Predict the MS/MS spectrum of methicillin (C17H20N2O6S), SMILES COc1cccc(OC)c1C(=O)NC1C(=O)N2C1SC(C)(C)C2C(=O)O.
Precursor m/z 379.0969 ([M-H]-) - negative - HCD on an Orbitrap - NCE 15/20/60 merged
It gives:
# +++ (over 30%)
238.054 [C11H12NO3S-]	72.999 [C2H3NS-]
# ++ (5 to 30%)
223.030	108.021 [C6H4O2-]	301.118 [C16H17N2O4-]	335.106 [C16H19N2O4S-]	99.986 [C3H2NOS-]
# + (up to 5%)
191.004	166.050 [C8H8NO3-]	135.008 [C7H3O3-]
